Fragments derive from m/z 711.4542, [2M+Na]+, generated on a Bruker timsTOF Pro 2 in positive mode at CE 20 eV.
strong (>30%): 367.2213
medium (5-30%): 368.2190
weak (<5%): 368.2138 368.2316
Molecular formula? C18H28N6O
Peak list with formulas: 367.2213 C18H28N6NaO+
